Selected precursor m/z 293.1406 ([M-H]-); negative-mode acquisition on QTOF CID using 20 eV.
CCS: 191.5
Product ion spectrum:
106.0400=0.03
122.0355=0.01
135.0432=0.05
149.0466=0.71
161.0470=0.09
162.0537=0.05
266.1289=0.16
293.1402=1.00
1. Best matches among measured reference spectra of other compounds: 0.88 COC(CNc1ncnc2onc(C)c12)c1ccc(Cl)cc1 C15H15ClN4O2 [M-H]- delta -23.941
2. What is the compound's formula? C17H18N4O
3. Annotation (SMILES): Cc1noc2ncnc(NCC3CCCc4ccccc43)c12
